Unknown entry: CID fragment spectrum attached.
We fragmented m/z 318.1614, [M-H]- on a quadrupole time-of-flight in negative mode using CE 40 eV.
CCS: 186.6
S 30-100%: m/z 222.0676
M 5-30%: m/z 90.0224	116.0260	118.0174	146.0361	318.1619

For [M-H]- the neutral molecule weighs 318.1614 + 1.0073 = 319.1687.
Against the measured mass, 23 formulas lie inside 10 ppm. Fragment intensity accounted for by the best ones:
C12H23ClFN7 -0.2 ppm, 78%
C20H21N3O +0.7 ppm, 93%
C12H22F5N3O +1.2 ppm, 78%
C10H19F2N9O +1.9 ppm, 85%
Best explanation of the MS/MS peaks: C20H21N3O (+0.7 ppm, RDBE 12).
Assigned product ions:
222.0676 C13H8N3O-, loss of C7H12
146.0361 C7H4N3O-, loss of C13H16
118.0174 C6H2N2O-, loss of C14H18N
116.0260 C6H2N3-, loss of C14H18O
90.0224 C5H2N2-, loss of C15H18NO
Which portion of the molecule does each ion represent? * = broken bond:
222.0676 *C(c1ccccc1)N(*)C(=O)c1c[nH]c(C#N)c1
146.0361 *CN(*)C(=O)c1c[nH]c(C#N)c1
118.0174 *C(=O)c1c[nH]c(C#N)c1
90.0224 *c1c[nH]c(C#N)c1
The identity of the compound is N#Cc1cc(C(=O)N2CC3(CCCCC3)C2c2ccccc2)c[nH]1, formula C20H21N3O.
Stereo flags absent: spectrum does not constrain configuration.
